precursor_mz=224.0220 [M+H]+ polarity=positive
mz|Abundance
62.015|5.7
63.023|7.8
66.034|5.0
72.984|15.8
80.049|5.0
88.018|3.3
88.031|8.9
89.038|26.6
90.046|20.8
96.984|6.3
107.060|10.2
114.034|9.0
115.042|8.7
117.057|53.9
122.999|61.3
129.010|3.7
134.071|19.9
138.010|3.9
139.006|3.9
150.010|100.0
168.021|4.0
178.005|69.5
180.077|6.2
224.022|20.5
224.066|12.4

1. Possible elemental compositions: C9H6ClN3O2 (-0.6 ppm), C6H9NO6S (-1.5 ppm), C7H2FN5O3 (+2.5 ppm), C5H4F3N5S (+3.5 ppm), C5H7FN3O4P (-4.9 ppm); 7 CHNOPSFCl formulas within 5 ppm
2. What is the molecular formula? C9H6ClN3O2
3. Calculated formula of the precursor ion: C9H7ClN3O2+
4. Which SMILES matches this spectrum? O=C(O)c1cn(-c2ccc(Cl)cc2)nn1
5. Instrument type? Orbitrap ID-X, MSn scans merged into one pseudo-MS2
6. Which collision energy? stepped or merged NCE 20/30/40/60
